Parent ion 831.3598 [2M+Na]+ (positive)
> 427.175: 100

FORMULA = C23H24N4O3
PRECURSOR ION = C46H48N8NaO6+
RDBE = 14
INSTRUMENT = Bruker timsTOF Pro 2
COLLISION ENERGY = 20 eV
CCS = 281.0
